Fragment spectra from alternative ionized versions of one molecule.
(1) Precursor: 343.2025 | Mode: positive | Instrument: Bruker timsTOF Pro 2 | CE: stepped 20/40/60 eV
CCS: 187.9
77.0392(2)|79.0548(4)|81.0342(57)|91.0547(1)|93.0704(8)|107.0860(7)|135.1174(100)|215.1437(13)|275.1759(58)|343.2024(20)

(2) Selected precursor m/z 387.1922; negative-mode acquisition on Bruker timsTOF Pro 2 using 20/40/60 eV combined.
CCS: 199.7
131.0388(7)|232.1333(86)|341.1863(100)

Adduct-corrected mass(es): 342.1952 from 343.2025 as [M+H]+; 342.1940 from 387.1922 as [M+HCOO]-.
Empirical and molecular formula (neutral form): C20H26N2O3. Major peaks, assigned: from the [M+H]+ precursor, 275.1759 C16H23N2O2+, 135.1174 C10H15+, 107.0860 C8H11+, 93.0704 C7H9+, 81.0342 C5H5O+. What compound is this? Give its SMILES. O=C(NC12CC3CC(CC(C3)C1)C2)C1CC(=O)N(Cc2ccco2)C1.
